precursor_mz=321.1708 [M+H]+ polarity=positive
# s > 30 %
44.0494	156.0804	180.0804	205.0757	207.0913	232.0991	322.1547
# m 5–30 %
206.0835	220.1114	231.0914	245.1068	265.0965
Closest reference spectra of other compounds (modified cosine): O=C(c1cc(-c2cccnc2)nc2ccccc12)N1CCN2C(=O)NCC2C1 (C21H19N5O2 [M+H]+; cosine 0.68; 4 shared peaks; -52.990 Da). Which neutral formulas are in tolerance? C19H20N4O (-0.6 ppm), C11H22ClFN8 (-1.5 ppm), C16H29FOS2 (-2.7 ppm), C16H26F2O2S (+4.3 ppm); 15 CHNOPSFCl formulas within 5 ppm. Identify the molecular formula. C19H20N4O. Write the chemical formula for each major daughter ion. 245.1068 C17H13N2+, 232.0991 C16H12N2+, 231.0914 C16H11N2+, 207.0913 C14H11N2+, 206.0835 C14H10N2+, 205.0757 C14H9N2+, 44.0494 C2H6N+. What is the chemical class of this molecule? Organoheterocyclic compounds > Piperidines > Phenylpiperidines. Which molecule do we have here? Niraparib. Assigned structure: NC(=O)c1cccc2cn(-c3ccc(C4CCCNC4)cc3)nc12. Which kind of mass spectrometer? Orbitrap ID-X. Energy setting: NCE 60%.
